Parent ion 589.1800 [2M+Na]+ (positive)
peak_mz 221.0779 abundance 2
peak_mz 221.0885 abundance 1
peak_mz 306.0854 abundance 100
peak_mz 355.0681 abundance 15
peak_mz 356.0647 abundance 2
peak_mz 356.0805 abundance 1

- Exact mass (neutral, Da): 283.0957
- From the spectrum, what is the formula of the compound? C15H13N3O3
- Instrument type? Bruker timsTOF Pro 2
- Energy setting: 20 eV
- CCS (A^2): 221.9
